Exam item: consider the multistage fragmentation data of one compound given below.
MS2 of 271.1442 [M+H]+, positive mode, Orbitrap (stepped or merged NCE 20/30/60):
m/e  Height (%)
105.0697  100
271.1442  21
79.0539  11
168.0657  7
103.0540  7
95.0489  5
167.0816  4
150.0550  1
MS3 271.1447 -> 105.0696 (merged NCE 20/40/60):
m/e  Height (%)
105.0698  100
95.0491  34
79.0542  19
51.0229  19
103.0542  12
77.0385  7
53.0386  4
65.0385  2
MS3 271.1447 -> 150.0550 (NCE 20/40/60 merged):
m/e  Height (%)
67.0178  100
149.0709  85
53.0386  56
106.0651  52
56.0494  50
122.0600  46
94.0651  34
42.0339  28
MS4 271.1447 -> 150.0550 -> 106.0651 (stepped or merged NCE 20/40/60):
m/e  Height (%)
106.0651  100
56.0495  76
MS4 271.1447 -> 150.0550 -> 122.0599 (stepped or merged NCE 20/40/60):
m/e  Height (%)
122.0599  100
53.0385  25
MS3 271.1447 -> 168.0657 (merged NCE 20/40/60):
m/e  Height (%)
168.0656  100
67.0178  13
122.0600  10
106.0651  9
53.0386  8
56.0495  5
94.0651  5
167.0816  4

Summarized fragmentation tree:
C16H19N2O2+ -(C8H10N2O2)-> C8H9+
C16H19N2O2+ -(C8H11N)-> C8H8NO2+ -(CO2)-> C7H8N+
C16H19N2O2+ -(C8H11N)-> C8H8NO2+ -(CO)-> C7H8NO+
formula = C16H18N2O2
smiles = Cc1ccccc1CNC(=O)c1cn(C)c(C)cc1=O
